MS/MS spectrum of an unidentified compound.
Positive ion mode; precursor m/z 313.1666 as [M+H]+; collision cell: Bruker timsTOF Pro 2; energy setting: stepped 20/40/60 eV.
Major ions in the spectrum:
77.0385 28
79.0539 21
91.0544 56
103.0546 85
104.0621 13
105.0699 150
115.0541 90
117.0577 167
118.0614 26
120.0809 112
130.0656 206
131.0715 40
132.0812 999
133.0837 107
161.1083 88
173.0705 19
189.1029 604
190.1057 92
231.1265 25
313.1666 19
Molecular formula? C17H20N4O2. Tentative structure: O=C1CN(Cc2noc(C3CCC3)n2)C(c2ccccc2)CN1.
